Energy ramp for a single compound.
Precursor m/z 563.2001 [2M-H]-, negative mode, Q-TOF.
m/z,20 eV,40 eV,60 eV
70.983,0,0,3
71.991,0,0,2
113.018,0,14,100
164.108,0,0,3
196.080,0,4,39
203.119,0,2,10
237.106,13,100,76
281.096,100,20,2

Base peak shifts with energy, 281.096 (C13H17N2O3S-) first, then 113.018 (C4H5N2S-) at the top of the ramp.
Question: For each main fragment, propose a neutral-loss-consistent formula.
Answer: 281.096 C13H17N2O3S-; 237.106 C12H17N2OS-; 113.018 C4H5N2S-
Question: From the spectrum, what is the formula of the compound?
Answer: C13H18N2O3S
Question: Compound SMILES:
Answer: CC1CCCC(C(=O)NCc2nc(C(=O)O)cs2)C1
